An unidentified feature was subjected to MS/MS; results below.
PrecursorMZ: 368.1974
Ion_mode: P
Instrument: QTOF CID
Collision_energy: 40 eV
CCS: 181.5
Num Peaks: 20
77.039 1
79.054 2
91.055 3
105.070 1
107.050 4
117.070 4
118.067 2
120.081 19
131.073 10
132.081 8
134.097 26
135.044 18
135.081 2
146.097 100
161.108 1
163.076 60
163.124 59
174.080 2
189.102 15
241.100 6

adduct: [M+H]+
formula: C21H25N3O3
smiles: CN1CCN(C(=O)NCc2cccc3c2OCCCO3)Cc2ccccc21
